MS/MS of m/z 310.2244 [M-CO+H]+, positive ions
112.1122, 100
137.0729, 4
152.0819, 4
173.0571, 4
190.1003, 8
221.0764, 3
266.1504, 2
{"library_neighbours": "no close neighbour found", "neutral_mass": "337.2114", "formula": "C16H27N5O3", "fragments": "152.0819 C7H10N3O+, 137.0729 C7H9N2O+, 112.1122 C7H14N+", "smiles": "Cc1nn(CC(=O)N2CCN(CC3CCCCN3C)CC2)c(=O)o1", "instrument": "Bruker timsTOF Pro 2", "collision_energy": "40 eV", "ccs": "167.9"}
